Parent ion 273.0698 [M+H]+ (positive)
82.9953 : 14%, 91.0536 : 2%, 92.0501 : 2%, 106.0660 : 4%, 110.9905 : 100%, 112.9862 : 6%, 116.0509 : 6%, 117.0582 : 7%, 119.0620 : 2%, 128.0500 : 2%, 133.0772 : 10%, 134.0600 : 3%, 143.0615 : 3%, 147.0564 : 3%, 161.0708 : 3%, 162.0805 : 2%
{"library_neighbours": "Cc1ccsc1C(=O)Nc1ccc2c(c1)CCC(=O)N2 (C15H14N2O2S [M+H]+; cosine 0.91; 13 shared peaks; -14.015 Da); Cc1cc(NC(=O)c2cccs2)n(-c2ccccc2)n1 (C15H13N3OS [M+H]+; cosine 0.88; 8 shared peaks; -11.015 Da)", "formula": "C14H12N2O2S", "fragments": "133.0772 C8H9N2+, 110.9905 C5H3OS+, 82.9953 C4H3S+", "smiles": "O=C1CCc2cc(NC(=O)c3cccs3)ccc2N1", "name": "N-(2-oxo-1,2,3,4-tetrahydroquinolin-6-yl)thiophene-2-carboxamide", "instrument": "Bruker timsTOF Pro 2", "collision_energy": "60 eV", "ccs": "168.6"}
